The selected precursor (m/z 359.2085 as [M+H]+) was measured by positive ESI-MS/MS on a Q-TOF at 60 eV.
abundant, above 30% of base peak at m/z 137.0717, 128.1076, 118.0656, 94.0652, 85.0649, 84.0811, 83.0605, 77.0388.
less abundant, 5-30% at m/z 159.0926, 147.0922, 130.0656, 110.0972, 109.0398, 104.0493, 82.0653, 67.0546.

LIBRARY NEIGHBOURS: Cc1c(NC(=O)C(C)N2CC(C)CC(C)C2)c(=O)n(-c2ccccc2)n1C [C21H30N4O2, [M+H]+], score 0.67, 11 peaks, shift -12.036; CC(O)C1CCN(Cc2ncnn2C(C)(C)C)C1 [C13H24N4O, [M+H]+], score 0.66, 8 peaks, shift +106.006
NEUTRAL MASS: 358.2005
FORMULA: C19H26N4O3
FRAGMENTS: 137.0717 C7H9N2O+; 128.1076 C7H14NO+; 110.0972 C7H12N+; 94.0652 C6H8N+; 85.0649 C5H9O+; 84.0811 C5H10N+; 83.0605 C4H7N2+; 77.0388 C6H5+
DIAGNOSTIC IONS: 77.0388 = phenyl
GROUPS: amide; secondary amine; benzene ring; pyrazole
SMILES: Cc1c(NC(=O)C(C)NCC2CCCO2)c(=O)n(-c2ccccc2)n1C
